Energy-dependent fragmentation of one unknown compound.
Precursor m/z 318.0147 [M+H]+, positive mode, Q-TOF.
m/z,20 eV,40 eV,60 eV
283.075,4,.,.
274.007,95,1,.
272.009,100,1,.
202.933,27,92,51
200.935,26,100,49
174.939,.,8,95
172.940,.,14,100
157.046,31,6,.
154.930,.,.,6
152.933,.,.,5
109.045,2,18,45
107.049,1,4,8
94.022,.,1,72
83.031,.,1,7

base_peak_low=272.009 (C11H12BrFNO+); base_peak_high=172.940 (C6H3BrF+)
{"fragments": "272.009 C11H12BrFNO+; 200.935 C7H3BrFO+; 172.940 C6H3BrF+; 109.045 C7H6F+; 94.022 C6H3F+", "formula": "C12H13BrFNO3", "name": "(2R)-2-[(5-bromo-2-fluorophenyl)formamido]-3-methylbutanoic acid", "smiles": "CC(C)C(NC(=O)c1cc(Br)ccc1F)C(=O)O"}
